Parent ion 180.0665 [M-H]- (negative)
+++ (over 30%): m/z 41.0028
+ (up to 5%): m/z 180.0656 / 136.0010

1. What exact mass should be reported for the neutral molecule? 181.0739
2. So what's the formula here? C9H11NO3
3. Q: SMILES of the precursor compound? O=C(O)c1cc(C2CCCC2)no1
4. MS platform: Orbitrap ID-X
5. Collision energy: NCE 20
